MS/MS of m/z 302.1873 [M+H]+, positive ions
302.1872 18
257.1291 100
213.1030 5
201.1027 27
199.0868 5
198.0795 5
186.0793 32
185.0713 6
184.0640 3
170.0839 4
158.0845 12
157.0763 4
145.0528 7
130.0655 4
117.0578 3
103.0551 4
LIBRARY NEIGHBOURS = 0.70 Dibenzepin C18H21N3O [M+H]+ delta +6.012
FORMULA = C17H23N3O2
PRECURSOR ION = C17H24N3O2+
SMILES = COc1cccc2c(N3CCOC(CN(C)C)C3)nccc12
INSTRUMENT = Bruker timsTOF Pro 2
COLLISION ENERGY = 20/40/60 eV combined
CCS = 168.7
